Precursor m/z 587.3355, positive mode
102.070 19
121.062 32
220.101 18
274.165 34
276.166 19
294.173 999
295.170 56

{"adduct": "[2M+H]+", "formula": "C14H20FN5O", "precursor_ion": "C28H41F2N10O2+", "fragments": "294.173 C14H21FN5O+, 274.165 C14H20N5O+", "smiles": "CC(C)(C)c1nnc2ccc(N3CC(F)CC3CO)nn12", "name": "[(2S,4S)-1-{3-tert-butyl-[1,2,4]triazolo[4,3-b]pyridazin-6-yl}-4-fluoropyrrolidin-2-yl]methanol", "instrument": "Bruker timsTOF Pro 2", "collision_energy": "60 eV", "ccs": "257.4"}
